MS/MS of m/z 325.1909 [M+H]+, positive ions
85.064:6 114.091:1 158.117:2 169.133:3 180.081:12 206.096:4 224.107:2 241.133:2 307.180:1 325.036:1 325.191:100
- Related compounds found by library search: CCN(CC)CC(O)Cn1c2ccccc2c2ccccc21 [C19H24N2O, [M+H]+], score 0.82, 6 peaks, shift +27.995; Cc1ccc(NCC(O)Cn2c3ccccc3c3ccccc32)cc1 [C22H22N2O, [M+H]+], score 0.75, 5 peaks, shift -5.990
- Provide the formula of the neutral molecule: C20H24N2O2
- Hydrogen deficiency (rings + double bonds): 10
- Proposed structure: C1CCC(CNCC(O)Cn2c3ccccc3c3ccccc32)O1
- Which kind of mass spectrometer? Orbitrap ID-X
- CE: 20% (normalized)
